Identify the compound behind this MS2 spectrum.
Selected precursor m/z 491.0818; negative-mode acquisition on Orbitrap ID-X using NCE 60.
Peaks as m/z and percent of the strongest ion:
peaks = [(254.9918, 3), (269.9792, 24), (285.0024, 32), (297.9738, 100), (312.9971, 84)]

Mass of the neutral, [M-H]- basis: 491.0818 + 1.0073 = 492.0891 Da
Searched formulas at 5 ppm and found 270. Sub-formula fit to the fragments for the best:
C23H21FO9S +0.1 ppm, 100%
C25H24ClF2O2PS -0.1 ppm, 99%
C11H28Cl2FN6O6PS +0.2 ppm, 100%
C21H23F3O6S2 +0.5 ppm, 100%
C22H20O13 -2.7 ppm, 100%
Coverage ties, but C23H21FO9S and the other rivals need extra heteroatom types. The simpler C22H20O13 is right (-2.7 ppm; RDBE 13).
Peak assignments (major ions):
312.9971 C15H5O8-, loss of C7H14O5
285.0024 C14H5O7-, loss of C8H14O6
The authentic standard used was 3,3'-Di-O-Methylellagic Acid 4'-Glucoside, C22H20O13, SMILES COc1c(O)cc2c(=O)oc3c(OC)c(OC4OC(CO)C(O)C(O)C4O)cc4c(=O)oc1c2c34.
